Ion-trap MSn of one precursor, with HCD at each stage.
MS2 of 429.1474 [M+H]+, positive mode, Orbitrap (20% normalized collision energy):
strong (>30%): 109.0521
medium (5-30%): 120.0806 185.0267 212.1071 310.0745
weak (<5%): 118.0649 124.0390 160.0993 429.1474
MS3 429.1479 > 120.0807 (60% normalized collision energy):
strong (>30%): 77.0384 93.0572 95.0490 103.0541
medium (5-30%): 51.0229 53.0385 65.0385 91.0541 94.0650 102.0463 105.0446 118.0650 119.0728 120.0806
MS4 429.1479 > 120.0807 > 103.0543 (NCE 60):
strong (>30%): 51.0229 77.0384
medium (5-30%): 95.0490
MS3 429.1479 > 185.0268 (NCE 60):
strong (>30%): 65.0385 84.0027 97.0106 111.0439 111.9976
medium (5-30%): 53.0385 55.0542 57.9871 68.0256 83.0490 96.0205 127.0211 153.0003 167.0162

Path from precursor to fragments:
C22H25N2O5S+ -(C14H15NO5S)-> C8H10N+ -(H3N)-> C8H7+
C22H25N2O5S+ -(C14H16N2O2)-> C8H9O3S+
{"formula": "C22H24N2O5S", "smiles": "COc1ccc(OC)c(S(=O)(=O)NCC(c2ccco2)N2CCc3ccccc32)c1"}
